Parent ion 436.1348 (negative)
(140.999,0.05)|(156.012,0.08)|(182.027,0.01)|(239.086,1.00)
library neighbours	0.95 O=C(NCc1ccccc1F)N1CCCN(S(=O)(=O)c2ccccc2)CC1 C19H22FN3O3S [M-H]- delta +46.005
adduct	[M+HCOO]-
candidate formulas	C19H22FN3O3S (0.0 ppm), C12H30N3O5PS2 (+0.4 ppm), C19H20ClF2N5 (-2.4 ppm), C19H17N7O3 (-6.9 ppm); 125 CHNOPSFCl formulas within 10 ppm
formula	C19H22FN3O3S
groups	sulfonamide, urea, benzene ring, aryl fluoride
smiles	O=C(NCc1ccc(F)cc1)N1CCCN(S(=O)(=O)c2ccccc2)CC1
name	4-(benzenesulfonyl)-N-[(4-fluorophenyl)methyl]-1,4-diazepane-1-carboxamide
instrument	Bruker timsTOF Pro 2
collision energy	40 eV
ccs	192.1
